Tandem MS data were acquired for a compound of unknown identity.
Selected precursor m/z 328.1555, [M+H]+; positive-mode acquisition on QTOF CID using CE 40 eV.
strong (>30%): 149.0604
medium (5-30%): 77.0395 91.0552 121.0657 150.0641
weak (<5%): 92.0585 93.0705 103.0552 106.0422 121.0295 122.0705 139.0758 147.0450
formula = C19H21NO4
smiles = COc1cc(C(=O)N(C)CC2COc3ccccc3O2)ccc1C
name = N-[(2,3-dihydro-1,4-benzodioxin-2-yl)methyl]-3-methoxy-N,4-dimethylbenzamide
